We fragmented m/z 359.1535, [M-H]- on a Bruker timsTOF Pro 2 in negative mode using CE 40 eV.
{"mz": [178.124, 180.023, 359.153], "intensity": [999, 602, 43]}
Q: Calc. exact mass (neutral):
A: 360.1605
Q: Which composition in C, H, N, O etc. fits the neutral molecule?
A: C20H25ClN2O2
Q: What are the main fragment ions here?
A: 180.023 C9H7ClNO-; 178.124 C11H16NO-
Q: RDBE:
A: 9
Q: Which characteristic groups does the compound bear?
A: amide; benzene ring; aryl chloride
Q: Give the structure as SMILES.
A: NC(=O)CC(NC(=O)C12CC3CC(CC(C3)C1)C2)c1cccc(Cl)c1
